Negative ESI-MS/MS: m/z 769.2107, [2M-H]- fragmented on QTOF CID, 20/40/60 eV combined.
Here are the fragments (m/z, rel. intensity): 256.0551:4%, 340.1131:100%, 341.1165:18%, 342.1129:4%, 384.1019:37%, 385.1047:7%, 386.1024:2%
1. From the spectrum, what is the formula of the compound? C19H19N3O4S
2. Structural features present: carboxylic acid, amide, benzene ring, thiophene, pyrazole
3. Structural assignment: Cc1c(C(=O)Nc2ccc3sc(C(=O)O)cc3c2)cnn1C1CCOCC1
4. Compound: 5-[5-methyl-1-(oxan-4-yl)-1H-pyrazole-4-amido]-1-benzothiophene-2-carboxylic acid
